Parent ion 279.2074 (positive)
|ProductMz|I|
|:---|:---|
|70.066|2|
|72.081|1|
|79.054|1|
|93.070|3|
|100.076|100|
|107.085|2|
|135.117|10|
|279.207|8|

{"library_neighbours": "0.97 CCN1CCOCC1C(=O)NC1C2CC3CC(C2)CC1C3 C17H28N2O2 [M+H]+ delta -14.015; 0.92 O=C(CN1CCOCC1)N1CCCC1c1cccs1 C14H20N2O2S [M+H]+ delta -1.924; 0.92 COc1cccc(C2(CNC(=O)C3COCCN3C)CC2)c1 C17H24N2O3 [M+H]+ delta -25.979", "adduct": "[M+H]+", "candidate_formulas": "C13H27FN2O3 (-1.6 ppm), C16H26N2O2 (+2.5 ppm), C14H31O3P (-3.4 ppm), C15H31ClO2 (-4.1 ppm); 8 CHNOPSFCl formulas within 10 ppm", "formula": "C16H26N2O2", "groups": "amide; tertiary amine; morpholine", "smiles": "O=C(CN1CCOCC1)NC1C2CC3CC(C2)CC1C3", "instrument": "Bruker timsTOF Pro 2", "collision_energy": "40 eV", "ccs": "175.3"}
